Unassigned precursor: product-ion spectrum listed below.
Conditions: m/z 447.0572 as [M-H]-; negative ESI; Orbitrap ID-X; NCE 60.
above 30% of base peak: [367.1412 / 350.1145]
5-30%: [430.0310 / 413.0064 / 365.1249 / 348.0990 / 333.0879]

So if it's [M-H]-, the molecule itself is 447.0572 + 1.0073 = 448.0645 Da.
The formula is C20H16N8Se (-4.1 ppm, RDBE 17).
How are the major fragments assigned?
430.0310 C20H12N7Se-, loss of ammonia (H3N)
413.0064 C20H9N6Se-, loss of H6N2
Give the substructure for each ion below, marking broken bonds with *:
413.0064 *C(=N)c1ccc2nc(-c3ccc(-c4nc5ccc(C(*)=N)cc5[nH]4)[se]3)[nH]c2c1
Formula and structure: C20H16N8Se; N=C(N)c1ccc2nc(-c3ccc(-c4nc5ccc(C(=N)N)cc5[nH]4)[se]3)[nH]c2c1
